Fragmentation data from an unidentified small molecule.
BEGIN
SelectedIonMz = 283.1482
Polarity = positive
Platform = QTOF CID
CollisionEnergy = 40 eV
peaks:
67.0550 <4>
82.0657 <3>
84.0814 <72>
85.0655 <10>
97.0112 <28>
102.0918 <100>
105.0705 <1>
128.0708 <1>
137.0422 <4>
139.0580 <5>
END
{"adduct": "[M+H]+", "formula": "C14H22N2O2S", "smiles": "C(c1cccs1)C(C)CNC(=O)N1CCCC1CO", "name": "(2R)-2-(hydroxymethyl)-N-[2-methyl-3-(thiophen-2-yl)propyl]pyrrolidine-1-carboxamide"}
